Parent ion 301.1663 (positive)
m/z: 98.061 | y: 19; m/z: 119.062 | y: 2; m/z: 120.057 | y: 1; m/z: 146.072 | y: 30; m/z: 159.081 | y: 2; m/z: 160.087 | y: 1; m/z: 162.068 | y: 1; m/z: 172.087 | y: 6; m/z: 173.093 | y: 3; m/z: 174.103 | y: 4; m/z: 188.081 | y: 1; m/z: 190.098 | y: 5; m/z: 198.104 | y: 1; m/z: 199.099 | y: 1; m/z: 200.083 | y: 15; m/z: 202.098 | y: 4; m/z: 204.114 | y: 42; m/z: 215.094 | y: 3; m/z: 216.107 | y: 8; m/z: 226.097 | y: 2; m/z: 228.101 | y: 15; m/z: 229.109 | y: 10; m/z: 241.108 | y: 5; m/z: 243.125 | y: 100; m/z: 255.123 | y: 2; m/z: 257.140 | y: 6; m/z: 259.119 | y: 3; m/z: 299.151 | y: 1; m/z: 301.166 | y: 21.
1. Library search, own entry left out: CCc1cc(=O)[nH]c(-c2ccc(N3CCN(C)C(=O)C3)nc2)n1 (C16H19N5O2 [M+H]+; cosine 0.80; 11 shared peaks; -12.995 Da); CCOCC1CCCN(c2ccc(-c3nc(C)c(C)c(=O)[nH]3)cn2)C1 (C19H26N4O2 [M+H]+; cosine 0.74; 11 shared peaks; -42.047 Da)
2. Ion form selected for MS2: [M+H]+
3. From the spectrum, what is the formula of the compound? C16H20N4O2
4. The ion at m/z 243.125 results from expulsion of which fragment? C3H6O
5. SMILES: CCc1cc(=O)[nH]c(-c2ccc(N3CCOCC3C)nc2)n1
6. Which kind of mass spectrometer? Bruker timsTOF Pro 2
7. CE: 40 eV
8. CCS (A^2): 176.8
